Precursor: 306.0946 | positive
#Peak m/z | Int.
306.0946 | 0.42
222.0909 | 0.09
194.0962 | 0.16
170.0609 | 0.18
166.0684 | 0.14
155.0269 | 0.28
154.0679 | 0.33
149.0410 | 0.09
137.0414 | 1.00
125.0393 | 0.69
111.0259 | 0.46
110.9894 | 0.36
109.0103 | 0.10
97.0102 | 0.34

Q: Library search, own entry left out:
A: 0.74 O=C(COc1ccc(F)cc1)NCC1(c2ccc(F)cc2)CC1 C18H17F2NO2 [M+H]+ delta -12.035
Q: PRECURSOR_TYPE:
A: [M+H]+
Q: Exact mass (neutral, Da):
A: 305.0886
Q: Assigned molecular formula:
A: C16H16FNO2S
Q: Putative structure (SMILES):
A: O=C(COc1ccccc1F)NCC1(c2cccs2)CC1
Q: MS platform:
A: Orbitrap ID-X
Q: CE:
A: NCE 30
